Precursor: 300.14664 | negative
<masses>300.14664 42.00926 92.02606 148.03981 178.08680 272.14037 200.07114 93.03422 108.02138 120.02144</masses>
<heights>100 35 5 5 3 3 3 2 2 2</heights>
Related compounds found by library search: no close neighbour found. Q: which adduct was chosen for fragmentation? [M-H]-. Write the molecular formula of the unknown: C15H19N5O2. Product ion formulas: 178.08680 C10H12NO2-, 148.03981 C8H6NO2-, 92.02606 C4H2N3-. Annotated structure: CC(C)Oc1ccc(C(=O)N2CCC(c3nn[nH]n3)C2)cc1. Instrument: Orbitrap ID-X. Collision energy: NCE 20/30/60 merged.
